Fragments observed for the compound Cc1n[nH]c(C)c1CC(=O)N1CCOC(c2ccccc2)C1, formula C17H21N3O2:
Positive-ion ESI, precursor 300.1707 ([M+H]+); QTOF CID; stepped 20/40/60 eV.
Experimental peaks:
|M/Z|abundance|Annotation|
|---:|---:|---:|
|68.049|6|C4H6N+|
|91.055|2|C7H7+|
|103.054|2|C8H7+|
|105.070|3|C8H9+|
|109.076|100|C6H9N2+|
|119.073|2|C8H9N+|
|120.081|3|C8H10N+|
|137.071|6|C7H9N2O+|
|146.097|3|C10H12N+|
|164.108|21|C10H14NO+|
|300.171|99|C17H22N3O2+|
